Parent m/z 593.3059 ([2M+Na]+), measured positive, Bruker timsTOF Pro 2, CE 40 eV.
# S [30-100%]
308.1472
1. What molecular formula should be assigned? C14H23NO5
2. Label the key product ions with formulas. 308.1472 C14H23NNaO5+
